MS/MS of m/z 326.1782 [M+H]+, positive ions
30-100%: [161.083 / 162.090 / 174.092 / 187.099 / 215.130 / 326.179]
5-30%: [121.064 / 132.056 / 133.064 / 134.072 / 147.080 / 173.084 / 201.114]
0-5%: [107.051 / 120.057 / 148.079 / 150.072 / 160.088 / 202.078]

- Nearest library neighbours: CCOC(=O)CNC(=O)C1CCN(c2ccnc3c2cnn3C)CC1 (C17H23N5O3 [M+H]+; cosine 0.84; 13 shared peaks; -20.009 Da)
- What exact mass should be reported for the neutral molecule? 325.1703
- Formula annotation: C18H20FN5
- Which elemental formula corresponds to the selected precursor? C18H21FN5+
- Assigned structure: Cc1nc(N2CCC(Nc3ccccc3F)CC2)c2cc[nH]c2n1
- MS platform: Bruker timsTOF Pro 2
- Energy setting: 40 eV
- CCS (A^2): 181.1
